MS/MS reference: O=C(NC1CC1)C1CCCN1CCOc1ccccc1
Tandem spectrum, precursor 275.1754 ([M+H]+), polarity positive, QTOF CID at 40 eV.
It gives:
peak(77.0391, 4) C6H5+
peak(82.0655, 6) C5H8N+
peak(91.0547, 3) C7H7+
peak(93.0702, 6) C7H9+
peak(96.0813, 22) C6H10N+
peak(97.0888, 31) C6H11N+
peak(103.0548, 2) C8H7+
peak(121.0654, 17) C8H9O+
peak(190.1234, 100) C12H16NO+
Collision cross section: 165.8
